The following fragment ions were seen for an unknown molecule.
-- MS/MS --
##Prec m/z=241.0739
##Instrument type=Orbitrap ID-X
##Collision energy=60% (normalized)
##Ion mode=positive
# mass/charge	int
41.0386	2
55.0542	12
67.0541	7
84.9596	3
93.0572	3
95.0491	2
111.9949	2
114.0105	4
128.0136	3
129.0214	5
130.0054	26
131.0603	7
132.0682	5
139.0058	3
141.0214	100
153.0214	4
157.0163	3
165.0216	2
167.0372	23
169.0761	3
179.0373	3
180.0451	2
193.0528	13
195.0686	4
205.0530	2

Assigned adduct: [M+H]+. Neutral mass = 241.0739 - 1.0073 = 240.0666 Da.
At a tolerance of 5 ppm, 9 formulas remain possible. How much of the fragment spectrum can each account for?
C11H13ClN2O2 +0.3 ppm, 97%
C8H16O6S -0.6 ppm, 77%
C10H13N2O3P +1.0 ppm, 98%
C9H9FN4O3 +3.1 ppm, 28%
Fragments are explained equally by C11H13ClN2O2 and C10H13N2O3P; identified formula C11H13ClN2O2 (+0.3 ppm, RDBE 6).
Key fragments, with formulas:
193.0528 C10H10ClN2+, loss of CH4O2
167.0372 C8H8ClN2+, loss of C3H6O2 (methyl acetate or propionic acid)
153.0214 C7H6ClN2+, loss of C4H8O2
141.0214 C6H6ClN2+, loss of C5H8O2
132.0682 C8H8N2+, loss of C3H6ClO2
131.0603 C8H7N2+, loss of C3H7ClO2
129.0214 C5H6ClN2+, loss of C6H8O2
67.0541 C5H7+, loss of C6H7ClN2O2
55.0542 C4H7+, loss of C7H7ClN2O2
Candidate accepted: C1CN(c2ccc(Cl)cn2)CCC1C(=O)O, C11H13ClN2O2.
